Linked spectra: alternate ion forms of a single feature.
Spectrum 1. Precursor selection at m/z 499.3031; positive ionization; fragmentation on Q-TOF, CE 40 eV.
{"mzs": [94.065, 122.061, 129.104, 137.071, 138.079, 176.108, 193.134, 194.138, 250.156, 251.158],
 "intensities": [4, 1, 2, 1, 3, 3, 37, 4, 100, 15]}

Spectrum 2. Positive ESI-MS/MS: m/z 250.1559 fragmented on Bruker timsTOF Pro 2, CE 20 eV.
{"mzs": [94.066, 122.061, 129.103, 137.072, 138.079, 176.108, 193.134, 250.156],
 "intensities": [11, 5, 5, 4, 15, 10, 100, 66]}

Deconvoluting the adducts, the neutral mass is 249.1479 from 499.3031 as [2M+H]+, 249.1486 from 250.1559 as [M+H]+.
Q: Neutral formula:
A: C13H19N3O2
Q: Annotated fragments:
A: from the [M+H]+ precursor, 193.134 C11H17N2O+; 176.108 C11H14NO+; 138.079 C7H10N2O+; 129.103 C6H13N2O+; 94.066 C6H8N+
Q: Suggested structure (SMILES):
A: Cn1ccc(CNC2C(=O)NCC2(C)C)cc1=O
